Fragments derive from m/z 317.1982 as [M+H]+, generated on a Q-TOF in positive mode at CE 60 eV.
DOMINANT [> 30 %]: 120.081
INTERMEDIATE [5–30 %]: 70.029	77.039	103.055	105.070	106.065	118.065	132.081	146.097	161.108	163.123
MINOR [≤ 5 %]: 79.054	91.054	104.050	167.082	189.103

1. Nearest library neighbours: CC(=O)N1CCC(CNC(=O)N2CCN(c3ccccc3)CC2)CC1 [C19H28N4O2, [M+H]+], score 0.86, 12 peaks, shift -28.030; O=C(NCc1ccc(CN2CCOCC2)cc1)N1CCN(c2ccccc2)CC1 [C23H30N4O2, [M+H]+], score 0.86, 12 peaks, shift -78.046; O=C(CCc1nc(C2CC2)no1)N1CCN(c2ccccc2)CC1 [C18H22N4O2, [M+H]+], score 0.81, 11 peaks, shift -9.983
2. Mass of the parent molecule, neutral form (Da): 316.1899
3. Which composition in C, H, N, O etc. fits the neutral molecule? C17H24N4O2
4. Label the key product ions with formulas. 163.123 C10H15N2+, 161.108 C10H13N2+, 120.081 C8H10N+, 118.065 C8H8N+, 106.065 C7H8N+, 103.055 C8H7+, 77.039 C6H5+, 70.029 C3H4NO+
5. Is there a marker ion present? 77.039 = phenyl
6. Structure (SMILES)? O=C(NCCC(=O)N1CCN(c2ccccc2)CC1)NC1CC1
